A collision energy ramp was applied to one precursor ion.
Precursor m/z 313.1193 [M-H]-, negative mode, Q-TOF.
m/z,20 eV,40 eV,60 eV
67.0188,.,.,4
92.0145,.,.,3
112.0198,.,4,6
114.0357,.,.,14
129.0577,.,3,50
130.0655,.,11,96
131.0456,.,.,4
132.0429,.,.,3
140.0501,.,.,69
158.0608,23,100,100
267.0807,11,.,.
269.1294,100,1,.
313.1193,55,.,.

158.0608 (C10H8NO-) becomes the base peak at high energy, while 269.1294 (C16H17N2O2-) holds that role at low energy.
Main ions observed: 269.1294 C16H17N2O2-, 158.0608 C10H8NO-, 140.0501 C10H6N-, 130.0655 C9H8N-, 114.0357 C8H4N-. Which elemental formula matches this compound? C17H18N2O4. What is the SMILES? Cc1nc(-c2ccco2)ccc1C(=O)N1CCCC(C(=O)O)C1.
